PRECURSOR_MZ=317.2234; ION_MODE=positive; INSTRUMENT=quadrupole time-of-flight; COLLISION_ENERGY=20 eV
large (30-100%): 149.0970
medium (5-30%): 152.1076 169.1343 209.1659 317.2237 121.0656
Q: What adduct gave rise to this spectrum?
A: [M+H]+
Q: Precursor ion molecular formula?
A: C19H29N2O2+
Q: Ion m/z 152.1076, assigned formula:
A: C9H14NO+
Q: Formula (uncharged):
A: C19H28N2O2
Q: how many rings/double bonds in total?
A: 7
Q: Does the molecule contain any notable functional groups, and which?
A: methoxy, urea, benzene ring, piperidine
Q: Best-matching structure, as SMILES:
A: CCC(NC(=O)N1CCC2(CCC2)CC1)c1ccc(OC)cc1
